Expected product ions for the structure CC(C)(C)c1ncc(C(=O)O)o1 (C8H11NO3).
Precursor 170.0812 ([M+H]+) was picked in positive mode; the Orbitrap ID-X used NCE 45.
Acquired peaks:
big peaks, over 30%: 57.070 [C4H9+]; 70.028 [C3H4NO+]; 114.018 [C4H4NO3+]
mid-size peaks, 5 to 30%: 41.038 [C3H5+]; 42.034 [C2H4N+]; 68.013 [C3H2NO+]; 140.034 [C6H6NO3+]; 170.081 [C8H12NO3+]
small peaks, up to 5%: 96.008 [C4H2NO2+]; 155.057 [C7H9NO3+]
